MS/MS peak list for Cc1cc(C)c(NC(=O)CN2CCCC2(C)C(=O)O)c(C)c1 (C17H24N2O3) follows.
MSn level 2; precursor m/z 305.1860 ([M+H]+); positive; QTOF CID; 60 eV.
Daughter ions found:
strong (>30%): 84.081 96.081 114.092
medium (5-30%): 82.066 91.055 124.077 132.082 133.089 142.087 161.085
Collision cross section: 173.3
